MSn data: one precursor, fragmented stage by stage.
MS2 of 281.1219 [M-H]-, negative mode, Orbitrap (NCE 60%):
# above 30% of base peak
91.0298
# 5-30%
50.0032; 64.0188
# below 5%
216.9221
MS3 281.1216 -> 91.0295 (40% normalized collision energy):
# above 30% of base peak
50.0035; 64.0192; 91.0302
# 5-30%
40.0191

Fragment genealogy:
C13H15F2N4O- -(C8H12F2N2O)-> C5H3N2-
1. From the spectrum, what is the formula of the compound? C13H16F2N4O
2. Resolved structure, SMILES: N#Cc1ccc(C(=O)NC2CCN(CC(F)F)CC2)[nH]1
